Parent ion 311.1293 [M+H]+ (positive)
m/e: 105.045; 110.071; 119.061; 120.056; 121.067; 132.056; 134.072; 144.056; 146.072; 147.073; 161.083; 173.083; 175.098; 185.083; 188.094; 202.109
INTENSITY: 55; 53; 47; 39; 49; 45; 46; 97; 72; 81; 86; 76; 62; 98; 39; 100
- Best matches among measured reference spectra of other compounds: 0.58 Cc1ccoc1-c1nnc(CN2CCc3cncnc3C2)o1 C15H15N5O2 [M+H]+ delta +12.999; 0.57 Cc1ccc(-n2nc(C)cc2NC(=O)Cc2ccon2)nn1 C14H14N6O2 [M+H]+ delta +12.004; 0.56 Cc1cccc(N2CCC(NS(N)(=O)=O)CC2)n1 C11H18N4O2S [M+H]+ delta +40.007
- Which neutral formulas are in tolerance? C12H18N6O2S (+2.7 ppm), C11H22N2O6S (+7.0 ppm), C15H20FN2O2P (-8.4 ppm), C12H15FN6O3 (+9.9 ppm); 43 CHNOPSFCl formulas within 10 ppm
- Formula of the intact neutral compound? C12H18N6O2S
- Proposed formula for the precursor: C12H19N6O2S+
- What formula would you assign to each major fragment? 202.109 C10H12N5+, 185.083 C10H9N4+, 175.098 C9H11N4+, 173.083 C9H9N4+, 161.083 C8H9N4+, 144.056 C8H6N3+, 110.071 C5H8N3+, 105.045 C6H5N2+
- Structure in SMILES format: Cc1cc(C)n(-c2cncc(NCCNS(C)(=O)=O)n2)n1
- Instrument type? Bruker timsTOF Pro 2
- Collision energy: 60 eV
- Collision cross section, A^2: 164.9
